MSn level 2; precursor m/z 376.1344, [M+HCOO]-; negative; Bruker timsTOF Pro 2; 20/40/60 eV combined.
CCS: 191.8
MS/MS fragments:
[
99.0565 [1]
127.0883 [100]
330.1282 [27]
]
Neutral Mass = 331.1354
Candidate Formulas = C17H21N3O2S (+2.3 ppm), C9H17F4N7O2 (-5.4 ppm), C11H24Cl2FN5O (+6.0 ppm); 54 CHNOPSFCl formulas within 10 ppm
Formula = C17H21N3O2S
Precursor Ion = C18H22N3O4S-
Fragments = 330.1282 C17H20N3O2S-; 127.0883 C6H11N2O-
Rdbe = 9
Smiles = C1CCN(C(=O)NCCc2csc3ccccc23)C1C(=O)NC
